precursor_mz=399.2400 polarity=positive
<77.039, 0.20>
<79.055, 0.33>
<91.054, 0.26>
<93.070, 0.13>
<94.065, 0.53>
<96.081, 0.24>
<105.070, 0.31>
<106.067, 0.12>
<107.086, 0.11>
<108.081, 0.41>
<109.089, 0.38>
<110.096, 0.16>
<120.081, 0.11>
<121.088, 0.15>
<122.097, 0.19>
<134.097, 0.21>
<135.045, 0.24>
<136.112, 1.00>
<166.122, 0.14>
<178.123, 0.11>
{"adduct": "[M+H]+", "formula": "C22H30N4O3", "precursor_ion": "C22H31N4O3+", "fragments": "136.112 C9H14N+; 109.089 C7H11N+; 108.081 C7H10N+; 105.070 C8H9+; 96.081 C6H10N+; 94.065 C6H8N+; 91.054 C7H7+; 79.055 C6H7+", "diagnostic_ions": "77.039 = phenyl", "smiles": "CCN1CC2(CCN(Cc3nnc(-c4cccc(OC)c4)o3)CC2)C2COCC21", "instrument": "Bruker timsTOF Pro 2", "collision_energy": "60 eV", "ccs": "205.2"}
